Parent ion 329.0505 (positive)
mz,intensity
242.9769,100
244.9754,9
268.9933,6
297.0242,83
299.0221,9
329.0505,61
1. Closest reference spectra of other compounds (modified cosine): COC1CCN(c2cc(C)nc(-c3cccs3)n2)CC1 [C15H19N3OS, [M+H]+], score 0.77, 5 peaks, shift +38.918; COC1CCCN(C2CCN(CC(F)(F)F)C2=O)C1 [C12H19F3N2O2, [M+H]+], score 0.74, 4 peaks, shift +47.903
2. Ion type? [M+H]+
3. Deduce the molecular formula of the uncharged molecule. C13H17BrN2O3
4. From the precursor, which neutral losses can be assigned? CH4O (methanol) to 297.0242
5. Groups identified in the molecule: ester, methoxy, pyridine, piperidine, aryl bromide
6. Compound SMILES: COC(=O)c1ccnc(N2CCC(OC)CC2)c1Br
7. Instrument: Bruker timsTOF Pro 2
8. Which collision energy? 20 eV
9. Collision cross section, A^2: 160.9
